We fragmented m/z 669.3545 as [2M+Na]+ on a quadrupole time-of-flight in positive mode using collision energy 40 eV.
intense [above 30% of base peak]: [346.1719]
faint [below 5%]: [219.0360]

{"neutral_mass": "323.1821", "formula": "C14H24F3N3O2", "groups": "amide; urea; piperidine; trifluoromethyl", "smiles": "CC(C)C1CCN(C(=O)NCC(=O)N(C)CC(F)(F)F)CC1"}
